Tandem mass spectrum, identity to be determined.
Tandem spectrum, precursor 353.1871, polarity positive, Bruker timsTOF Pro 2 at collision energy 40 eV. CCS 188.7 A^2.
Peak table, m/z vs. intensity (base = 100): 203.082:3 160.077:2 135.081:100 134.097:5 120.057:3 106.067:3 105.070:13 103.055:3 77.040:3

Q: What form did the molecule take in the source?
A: [M+H]+
Q: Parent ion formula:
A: C21H25N2O3+
Q: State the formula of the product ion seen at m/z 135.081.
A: C9H11O+
Q: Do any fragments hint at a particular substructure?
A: 77.040 = phenyl
Q: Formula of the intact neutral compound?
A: C21H24N2O3
Q: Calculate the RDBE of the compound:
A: 11
Q: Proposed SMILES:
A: COc1ccc(C(C)CC(=O)N2CCCc3c(C(N)=O)cccc32)cc1
